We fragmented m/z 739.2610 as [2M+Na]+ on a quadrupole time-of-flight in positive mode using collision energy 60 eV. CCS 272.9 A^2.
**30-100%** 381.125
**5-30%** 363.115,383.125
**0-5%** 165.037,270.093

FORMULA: C19H22N2O3S
SMILES: COc1ccc(NC(=O)CN(C)C(=O)c2csc3c2CCCC3)cc1
